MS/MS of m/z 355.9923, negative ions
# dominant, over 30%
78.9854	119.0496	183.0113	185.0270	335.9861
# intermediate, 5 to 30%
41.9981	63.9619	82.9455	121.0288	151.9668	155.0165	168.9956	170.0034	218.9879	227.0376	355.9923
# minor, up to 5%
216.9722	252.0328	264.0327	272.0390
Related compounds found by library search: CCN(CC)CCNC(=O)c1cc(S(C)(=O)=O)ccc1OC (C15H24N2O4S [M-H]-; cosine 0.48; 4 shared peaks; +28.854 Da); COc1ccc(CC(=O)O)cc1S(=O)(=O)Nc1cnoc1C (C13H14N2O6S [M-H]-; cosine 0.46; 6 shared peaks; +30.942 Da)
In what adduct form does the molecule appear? [M-H]-
Anyone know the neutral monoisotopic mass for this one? 357.0005
Best-fit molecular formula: C12H14Cl2FNO4S
MS2 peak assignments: 335.9861 C12H12Cl2NO4S-, 185.0270 C8H9O3S-, 78.9854 CH3O2S-
Any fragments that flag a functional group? 41.9981 = cyanate
Groups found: amide; sulfone; alcohol; benzene ring
Annotation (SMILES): CS(=O)(=O)c1ccc(C(O)C(CF)NC(=O)C(Cl)Cl)cc1
Proposed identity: Florfenicol
Instrument: Orbitrap ID-X
Collision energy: merged NCE 15/20/60
